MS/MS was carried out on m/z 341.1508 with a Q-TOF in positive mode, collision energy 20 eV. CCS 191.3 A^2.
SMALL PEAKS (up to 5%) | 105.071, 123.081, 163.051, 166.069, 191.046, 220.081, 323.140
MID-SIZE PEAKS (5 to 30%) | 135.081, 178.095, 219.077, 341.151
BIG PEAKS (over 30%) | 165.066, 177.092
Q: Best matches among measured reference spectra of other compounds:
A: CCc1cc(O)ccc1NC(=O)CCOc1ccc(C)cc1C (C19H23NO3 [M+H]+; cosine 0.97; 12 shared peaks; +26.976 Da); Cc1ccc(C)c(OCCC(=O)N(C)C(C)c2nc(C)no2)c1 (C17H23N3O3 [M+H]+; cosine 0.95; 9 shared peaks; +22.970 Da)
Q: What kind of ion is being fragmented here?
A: [M+H]+
Q: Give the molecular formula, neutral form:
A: C19H20N2O4
Q: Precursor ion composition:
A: C19H21N2O4+
Q: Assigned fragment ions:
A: 219.077 C11H11N2O3+; 177.092 C11H13O2+; 165.066 C8H9N2O2+
Q: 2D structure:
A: Cc1cccc(OCCC(=O)Nc2ccc3c(c2)oc(=O)n3C)c1C
